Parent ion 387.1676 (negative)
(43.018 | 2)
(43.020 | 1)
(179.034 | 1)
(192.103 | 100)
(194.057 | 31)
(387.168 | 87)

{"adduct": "[M-H]-", "neutral_mass": "388.1747", "candidate_formulas": "C19H24N4O5 (+0.5 ppm), C17H32ClF2O3P (+0.8 ppm), C14H27F3N4O3S (-1.9 ppm), C13H25N8O4P (+3.2 ppm), C15H32O9S (-4.7 ppm); 48 CHNOPSFCl formulas within 5 ppm", "formula": "C19H24N4O5", "groups": "ester, amide, methoxy, benzene ring, pyrazole", "smiles": "CCCCOC(=O)c1ccc(NC(=O)CNC(=O)c2cn(C)nc2OC)cc1", "instrument": "Orbitrap ID-X", "collision_energy": "NCE 20%"}
